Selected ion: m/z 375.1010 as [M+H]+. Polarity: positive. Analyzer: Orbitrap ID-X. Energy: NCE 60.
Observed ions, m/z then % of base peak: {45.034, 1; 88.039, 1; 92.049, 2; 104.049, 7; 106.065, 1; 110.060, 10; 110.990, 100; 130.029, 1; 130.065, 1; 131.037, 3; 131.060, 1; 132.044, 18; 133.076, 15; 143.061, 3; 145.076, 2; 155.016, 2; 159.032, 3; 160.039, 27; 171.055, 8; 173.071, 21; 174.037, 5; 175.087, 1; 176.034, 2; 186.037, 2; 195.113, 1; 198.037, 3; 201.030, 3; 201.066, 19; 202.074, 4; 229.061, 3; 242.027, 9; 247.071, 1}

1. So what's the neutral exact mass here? 374.0936
2. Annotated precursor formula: C18H19N2O5S+
3. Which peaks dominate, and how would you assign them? 242.027 C13H8NO2S+; 201.066 C11H9N2O2+; 173.071 C10H9N2O+; 160.039 C9H6NO2+; 133.076 C8H9N2+; 132.044 C8H6NO+; 110.990 C5H3OS+; 110.060 C6H8NO+
4. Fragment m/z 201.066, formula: C11H9N2O2+
5. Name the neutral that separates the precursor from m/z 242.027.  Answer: C5H11NO3
6. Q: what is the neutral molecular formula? C18H18N2O5S
7. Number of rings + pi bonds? 11
8. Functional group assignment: lactam; ketone; alcohol; pyridine; thiophene
9. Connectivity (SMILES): O=C(C1=C(O)C(=O)N(CCOCCO)C1c1ccccn1)c1cccs1
10. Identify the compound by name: 4-hydroxy-1-[2-(2-hydroxyethoxy)ethyl]-2-pyridin-2-yl-3-(thiophene-2-carbonyl)-2H-pyrrol-5-one
